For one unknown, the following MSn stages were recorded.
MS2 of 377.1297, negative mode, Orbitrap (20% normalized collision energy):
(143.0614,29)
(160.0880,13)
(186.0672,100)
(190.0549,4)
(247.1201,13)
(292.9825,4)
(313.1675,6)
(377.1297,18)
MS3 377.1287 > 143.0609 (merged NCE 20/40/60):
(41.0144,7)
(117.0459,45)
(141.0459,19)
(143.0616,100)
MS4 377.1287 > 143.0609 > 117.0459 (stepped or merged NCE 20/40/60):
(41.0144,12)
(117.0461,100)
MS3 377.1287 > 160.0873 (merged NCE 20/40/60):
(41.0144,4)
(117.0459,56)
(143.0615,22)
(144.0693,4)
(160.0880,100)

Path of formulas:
C17H21N4O4S- -(C8H11NO4S)-> C9H10N3-
Question: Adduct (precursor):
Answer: [M-H]-
Question: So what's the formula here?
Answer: C17H22N4O4S
Question: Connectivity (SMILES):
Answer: CC(NC(=O)N1CCOC2(CCS(=O)(=O)C2)C1)c1nc2ccccc2[nH]1
